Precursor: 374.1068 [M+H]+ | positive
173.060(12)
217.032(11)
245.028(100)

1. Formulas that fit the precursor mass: C19H19NO5S (+3.0 ppm), C11H14F2N9O2P (+5.1 ppm), C13H24FNO6S2 (-9.1 ppm); 119 CHNOPSFCl formulas within 10 ppm
2. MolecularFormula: C19H19NO5S
3. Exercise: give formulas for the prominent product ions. 245.028 C13H9O3S+; 217.032 C12H9O2S+
4. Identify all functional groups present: carboxylic acid; amide; benzene ring; pyrrolidine; thiophene
5. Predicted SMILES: CC1(C(=O)O)CCN(C(=O)c2ccc(-c3ccc4c(c3)OCCO4)s2)C1
6. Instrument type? Bruker timsTOF Pro 2
7. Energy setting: 40 eV
8. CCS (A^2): 191.2
